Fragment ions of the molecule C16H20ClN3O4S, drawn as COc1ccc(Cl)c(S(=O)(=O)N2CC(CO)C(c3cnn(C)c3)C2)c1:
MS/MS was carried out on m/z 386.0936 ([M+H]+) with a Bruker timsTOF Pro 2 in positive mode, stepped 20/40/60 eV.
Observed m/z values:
High: m/z 386.094; 95.061; 139.087; 135.092; 141.011; 121.076
Mid: m/z 153.103; 147.092; 162.103; 125.987; 94.066; 77.039
